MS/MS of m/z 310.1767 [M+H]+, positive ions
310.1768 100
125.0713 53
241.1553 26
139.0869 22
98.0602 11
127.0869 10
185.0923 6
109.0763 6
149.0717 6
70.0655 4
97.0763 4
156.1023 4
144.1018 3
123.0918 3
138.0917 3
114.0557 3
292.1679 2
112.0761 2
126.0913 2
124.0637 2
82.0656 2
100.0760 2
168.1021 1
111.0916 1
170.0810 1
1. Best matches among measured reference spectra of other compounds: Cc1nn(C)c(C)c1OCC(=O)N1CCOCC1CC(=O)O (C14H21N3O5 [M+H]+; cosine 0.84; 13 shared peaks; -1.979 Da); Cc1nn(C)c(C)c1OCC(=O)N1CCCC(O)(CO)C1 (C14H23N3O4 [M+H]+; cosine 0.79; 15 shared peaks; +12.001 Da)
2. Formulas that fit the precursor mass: C15H23N3O4 (+1.8 ppm), C10H24ClN7O2 (+4.6 ppm), C13H28FN3S2 (-4.7 ppm), C15H23F4NO (-7.0 ppm), C13H22F3N3O2 (+9.7 ppm); 21 CHNOPSFCl formulas within 10 ppm
3. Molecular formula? C15H23N3O4
4. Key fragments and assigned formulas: 149.0717 C8H9N2O+; 139.0869 C7H11N2O+; 127.0869 C6H11N2O+; 125.0713 C6H9N2O+; 109.0763 C6H9N2+; 98.0602 C5H8NO+; 97.0763 C5H9N2+; 70.0655 C4H8N+
5. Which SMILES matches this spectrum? C1CC1N(CC(C)C(=O)O)C(=O)COc1c(C)nn(C)c1C
6. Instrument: Bruker timsTOF Pro 2
7. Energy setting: 20/40/60 eV combined
8. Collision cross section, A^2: 166.8
